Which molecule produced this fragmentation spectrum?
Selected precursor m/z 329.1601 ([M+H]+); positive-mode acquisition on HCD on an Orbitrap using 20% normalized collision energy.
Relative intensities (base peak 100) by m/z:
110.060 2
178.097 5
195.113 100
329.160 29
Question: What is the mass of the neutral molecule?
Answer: 328.1535
Question: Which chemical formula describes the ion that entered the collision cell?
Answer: C17H21N4O3+
Question: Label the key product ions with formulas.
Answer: 195.113 C10H15N2O2+, 178.097 C9H12N3O+
Question: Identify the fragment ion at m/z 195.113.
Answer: C10H15N2O2+
Question: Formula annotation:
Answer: C17H20N4O3
Question: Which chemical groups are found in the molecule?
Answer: amide; furan; pyrazole
Question: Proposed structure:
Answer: Cc1noc(C)c1CCC(=O)NCCn1cc(-c2ccco2)cn1
